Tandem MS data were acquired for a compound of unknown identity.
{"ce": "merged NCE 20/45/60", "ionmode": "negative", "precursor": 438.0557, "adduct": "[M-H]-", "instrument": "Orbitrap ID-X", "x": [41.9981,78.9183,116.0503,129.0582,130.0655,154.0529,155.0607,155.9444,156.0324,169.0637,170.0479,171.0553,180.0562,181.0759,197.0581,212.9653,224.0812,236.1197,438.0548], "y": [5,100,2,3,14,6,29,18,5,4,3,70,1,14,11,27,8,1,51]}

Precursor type [M-H]-; M(neutral) = 438.0557 + 1.0073 = 439.0630 Da.
Elemental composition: C20H18BrN5O2, -3.2 ppm, RDBE 14.
Fragment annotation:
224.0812 C13H10N3O-, loss of C7H7BrN2O
197.0581 C11H7N3O-, loss of C9H10BrN2O
169.0637 C10H7N3-, loss of C10H10BrN2O2
155.9444 C5H3BrN-, loss of C15H14N4O2
130.0655 C9H8N-, loss of C11H9BrN4O2
78.9183 Br-, loss of C20H17N5O2; bromide
41.9981 CNO-, loss of C19H17BrN4O; cyanate
Matched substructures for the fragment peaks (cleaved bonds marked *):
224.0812 *CCc1noc(-c2cc3cc(C)ccc3[nH]2)n1
197.0581 *c1noc(-c2cc3cc(C)ccc3[nH]2)n1
155.9444 *c1cncc(Br)c1
130.0655 *c1cc2cc(C)ccc2[nH]1
Answer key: 5-BROMO-N-METHYL-N-{2-[5-(5-METHYL-1H-INDOL-2-YL)-1,2,4-OXADIAZOL-3-YL]ETHYL}PYRIDINE-3-CARBOXAMIDE (C20H18BrN5O2); SMILES Cc1ccc2[nH]c(-c3nc(CCN(C)C(=O)c4cncc(Br)c4)no3)cc2c1
Be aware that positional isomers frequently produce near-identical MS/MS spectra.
